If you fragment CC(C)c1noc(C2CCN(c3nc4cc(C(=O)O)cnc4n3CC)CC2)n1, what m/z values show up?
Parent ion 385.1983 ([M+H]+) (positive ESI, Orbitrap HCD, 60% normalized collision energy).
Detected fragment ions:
Abundant, >30%	191.056 [C8H7N4O2+] 219.088 [C10H11N4O2+]
Less abundant, 5-30%	164.045 [C7H6N3O2+] 217.072 [C10H9N4O2+] 245.103 [C12H13N4O2+]
Low abundance, <5%	67.054 [C5H7+] 179.056 243.087 [C12H11N4O2+] 244.095 255.087 [C13H11N4O2+] 273.097 273.135 [C14H17N4O2+]
